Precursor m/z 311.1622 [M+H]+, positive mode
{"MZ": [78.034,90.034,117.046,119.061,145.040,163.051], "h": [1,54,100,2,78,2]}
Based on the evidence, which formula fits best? C16H18N6O. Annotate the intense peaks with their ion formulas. 145.040 C8H5N2O+, 117.046 C7H5N2+. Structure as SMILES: n12c(nnc1C(C)C)CN(C(=O)c1cn3ccccc3n1)CC2. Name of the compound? 7-{imidazo[1,2-a]pyridine-2-carbonyl}-3-(propan-2-yl)-5H,6H,7H,8H-[1,2,4]triazolo[4,3-a]pyrazine. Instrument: Bruker timsTOF Pro 2. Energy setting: 60 eV. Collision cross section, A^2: 177.2.
